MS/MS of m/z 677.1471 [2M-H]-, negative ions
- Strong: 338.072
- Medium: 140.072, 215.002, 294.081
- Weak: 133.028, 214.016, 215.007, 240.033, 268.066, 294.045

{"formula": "C15H17NO6S", "fragments": "338.072 C15H16NO6S-; 294.081 C14H16NO4S-; 214.016 C8H8NO4S-; 140.072 C7H10NO2-", "smiles": "c1(S(=O)(=O)N2C3CCC2C(C(=O)O)C3)cccc2c1OCCO2", "instrument": "Bruker timsTOF Pro 2", "collision_energy": "60 eV", "ccs": "242.0"}
